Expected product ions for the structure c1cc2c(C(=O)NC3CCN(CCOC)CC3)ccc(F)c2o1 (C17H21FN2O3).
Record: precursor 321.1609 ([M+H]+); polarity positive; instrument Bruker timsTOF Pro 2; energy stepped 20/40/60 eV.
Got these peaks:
strong (>30%): 321.1618 163.0205
medium (5-30%): 142.1232 135.0247 107.0296
weak (<5%): 289.1356 246.0933 110.0968 88.0760
